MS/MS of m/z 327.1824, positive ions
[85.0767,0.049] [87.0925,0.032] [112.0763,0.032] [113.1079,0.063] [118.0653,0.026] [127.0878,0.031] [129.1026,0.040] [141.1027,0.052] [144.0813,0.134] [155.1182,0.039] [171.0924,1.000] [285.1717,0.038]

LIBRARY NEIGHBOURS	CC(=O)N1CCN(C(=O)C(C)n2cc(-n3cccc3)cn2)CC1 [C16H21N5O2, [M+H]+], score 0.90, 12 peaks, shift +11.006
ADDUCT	[M+H]+
FORMULA	C18H22N4O2
SMILES	CC(=O)N1CCN(C(=O)C(C)n2cc(-c3ccccc3)cn2)CC1
INSTRUMENT	Bruker timsTOF Pro 2
COLLISION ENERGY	40 eV
CCS	175.4
